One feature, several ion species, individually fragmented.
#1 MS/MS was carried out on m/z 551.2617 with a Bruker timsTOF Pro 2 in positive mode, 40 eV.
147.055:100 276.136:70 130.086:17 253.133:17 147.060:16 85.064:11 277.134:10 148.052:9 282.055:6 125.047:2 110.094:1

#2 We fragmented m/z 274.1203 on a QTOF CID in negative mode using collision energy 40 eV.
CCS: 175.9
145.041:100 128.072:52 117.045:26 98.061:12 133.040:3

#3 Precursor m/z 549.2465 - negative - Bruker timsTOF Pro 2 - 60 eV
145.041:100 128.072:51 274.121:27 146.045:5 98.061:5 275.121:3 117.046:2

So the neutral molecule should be 275.1272 from 551.2617 as [2M+H]+; 275.1276 from 274.1203 as [M-H]-; 275.1269 from 549.2465 as [2M-H]-.
Formula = C14H17N3O3
Fragments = from the [2M+H]+ precursor, 276.136 C14H18N3O3+, 147.055 C8H7N2O+, 130.086 C6H12NO2+, 85.064 C5H9O+
Smiles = O=C(NCc1ccc2[nH]c(=O)[nH]c2c1)C1CCCOC1
